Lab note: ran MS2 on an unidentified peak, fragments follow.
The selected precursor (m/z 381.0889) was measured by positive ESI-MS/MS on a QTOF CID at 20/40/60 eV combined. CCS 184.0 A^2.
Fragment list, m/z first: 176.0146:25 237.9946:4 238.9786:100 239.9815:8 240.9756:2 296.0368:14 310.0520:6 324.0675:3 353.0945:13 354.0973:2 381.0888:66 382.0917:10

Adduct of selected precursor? [M+H]+. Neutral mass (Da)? 380.0807. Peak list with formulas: 353.0945 C16H19Cl2N4O+; 310.0520 C14H14Cl2N3O+; 296.0368 C13H12Cl2N3O+; 238.9786 C10H5Cl2N2O+; 237.9946 C10H6Cl2N3+. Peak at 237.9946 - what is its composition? C10H6Cl2N3+. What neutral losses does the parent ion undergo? CO (carbon monoxide) to 353.0945. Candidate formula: C17H18Cl2N4O2. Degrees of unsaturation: 10. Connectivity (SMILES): CCN1CCCN(C(=O)c2ccn(-c3ccc(Cl)cc3Cl)n2)CC1=O.
